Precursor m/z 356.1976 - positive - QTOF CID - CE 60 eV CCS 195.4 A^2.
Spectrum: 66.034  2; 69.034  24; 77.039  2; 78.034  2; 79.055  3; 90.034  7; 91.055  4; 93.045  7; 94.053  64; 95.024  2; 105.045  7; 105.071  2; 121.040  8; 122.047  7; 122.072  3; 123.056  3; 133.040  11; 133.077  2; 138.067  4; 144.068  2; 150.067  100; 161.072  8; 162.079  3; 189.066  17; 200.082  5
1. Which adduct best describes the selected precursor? [M+H]+
2. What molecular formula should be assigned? C20H25N3O3
3. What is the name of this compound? N-(4-{1-cyclopropyl-7-oxa-2-azaspiro[3.5]nonane-2-carbonyl}pyridin-2-yl)cyclopropanecarboxamide
4. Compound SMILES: C1COCCC12CN(C(=O)c1ccnc(NC(=O)C3CC3)c1)C2C1CC1
